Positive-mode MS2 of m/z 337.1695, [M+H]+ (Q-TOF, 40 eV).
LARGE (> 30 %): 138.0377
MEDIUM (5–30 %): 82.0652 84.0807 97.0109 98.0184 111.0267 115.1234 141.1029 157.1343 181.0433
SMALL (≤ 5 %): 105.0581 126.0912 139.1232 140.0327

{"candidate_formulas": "C16H30ClO3P (+0.3 ppm), C16H24N4O2S (+0.7 ppm), C9H24N10S2 (-1.4 ppm), C13H23ClF2N6 (-5.5 ppm); 42 CHNOPSFCl formulas within 10 ppm", "formula": "C16H24N4O2S", "fragments": "181.0433 C8H9N2OS+, 157.1343 C8H17N2O+, 141.1029 C7H13N2O+, 138.0377 C7H8NS+, 126.0912 C7H12NO+, 115.1234 C6H15N2+, 84.0807 C5H10N+, 82.0652 C5H8N+", "smiles": "C(C1CCN(C(C)=O)C1)N(C)C(=O)NCc1nc(C2CC2)cs1"}
